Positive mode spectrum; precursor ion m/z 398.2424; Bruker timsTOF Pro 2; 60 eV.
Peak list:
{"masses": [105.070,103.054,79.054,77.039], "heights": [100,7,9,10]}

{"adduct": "[M+H]+", "precursor_ion": "C21H31F3N3O+", "fragments": "105.070 C8H9+; 79.054 C6H7+; 77.039 C6H5+", "diagnostic_ions": "77.039 = phenyl", "formula": "C21H30F3N3O", "groups": "tertiary amine; urea; benzene ring; piperidine; trifluoromethyl", "name": "3-{1-[(2-methylphenyl)methyl]piperidin-4-yl}-1-[4-(trifluoromethyl)cyclohexyl]urea", "smiles": "Cc1ccccc1CN1CCC(NC(=O)NC2CCC(C(F)(F)F)CC2)CC1"}
